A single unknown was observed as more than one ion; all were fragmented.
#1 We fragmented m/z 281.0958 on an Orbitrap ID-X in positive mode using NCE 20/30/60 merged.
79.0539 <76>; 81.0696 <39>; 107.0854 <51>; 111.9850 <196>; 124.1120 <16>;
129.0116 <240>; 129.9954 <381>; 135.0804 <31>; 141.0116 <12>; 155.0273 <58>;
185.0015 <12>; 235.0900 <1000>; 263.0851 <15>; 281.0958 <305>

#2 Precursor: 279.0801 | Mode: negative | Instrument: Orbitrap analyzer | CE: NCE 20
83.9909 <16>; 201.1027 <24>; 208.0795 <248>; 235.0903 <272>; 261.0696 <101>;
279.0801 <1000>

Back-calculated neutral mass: 280.0885 from 281.0958 as [M+H]+, 280.0874 from 279.0801 as [M-H]-.
- What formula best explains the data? C13H16N2O3S
- Which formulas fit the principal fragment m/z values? from the [M-H]- precursor, 261.0696 C13H13N2O2S-, 235.0903 C12H15N2OS-, 208.0795 C11H14NOS-
- Top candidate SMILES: O=C(O)C1CC2CCCCC2N1C(=O)c1cscn1
